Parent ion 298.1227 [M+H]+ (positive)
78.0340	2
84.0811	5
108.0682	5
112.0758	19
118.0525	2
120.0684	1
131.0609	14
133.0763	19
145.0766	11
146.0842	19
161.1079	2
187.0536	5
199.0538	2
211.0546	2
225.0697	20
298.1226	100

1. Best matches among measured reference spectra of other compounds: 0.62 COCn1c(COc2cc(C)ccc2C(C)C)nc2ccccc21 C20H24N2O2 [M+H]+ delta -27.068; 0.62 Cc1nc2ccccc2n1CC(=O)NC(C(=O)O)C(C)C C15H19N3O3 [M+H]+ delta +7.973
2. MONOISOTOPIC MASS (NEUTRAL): 297.1147
3. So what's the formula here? C13H19N3O3S
4. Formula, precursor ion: C13H20N3O3S+
5. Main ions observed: 225.0697 C10H13N2O2S+, 187.0536 C7H11N2O2S+, 146.0842 C9H10N2+, 145.0766 C9H9N2+, 133.0763 C8H9N2+, 131.0609 C8H7N2+, 112.0758 C6H10NO+, 84.0811 C5H10N+
6. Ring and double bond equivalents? 6
7. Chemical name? 5-[(5-methanesulfonylpyridin-2-yl)(methyl)amino]-1-methylpiperidin-2-one
8. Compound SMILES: CN1CC(N(C)c2ccc(S(C)(=O)=O)cn2)CCC1=O
9. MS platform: Bruker timsTOF Pro 2
10. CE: stepped 20/40/60 eV
11. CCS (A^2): 169.4
